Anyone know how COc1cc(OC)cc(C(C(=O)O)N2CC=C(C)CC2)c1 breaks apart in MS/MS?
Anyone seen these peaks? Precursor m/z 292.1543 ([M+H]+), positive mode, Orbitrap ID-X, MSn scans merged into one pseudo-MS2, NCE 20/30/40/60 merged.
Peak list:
Large, above 30% of base peak: 138.0675, 153.0909, 178.0863, 180.1020
Medium, 5-30%: 91.0542, 95.0491, 104.0494, 120.0443, 121.0647, 123.0440, 124.0519, 132.0443, 133.0522, 139.0753, 147.0678, 148.0757, 195.0652, 224.0918, 248.1645, 292.1544
